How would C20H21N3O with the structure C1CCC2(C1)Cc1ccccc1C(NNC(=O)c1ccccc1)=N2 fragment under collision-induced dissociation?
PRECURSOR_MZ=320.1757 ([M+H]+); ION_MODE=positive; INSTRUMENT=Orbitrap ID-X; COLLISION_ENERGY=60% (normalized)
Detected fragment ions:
mzs: [77.038,95.049,105.033,119.060,165.070,167.072,167.085,182.096]
intensities: [0.09,0.17,1.00,0.09,0.24,0.11,0.13,0.12]
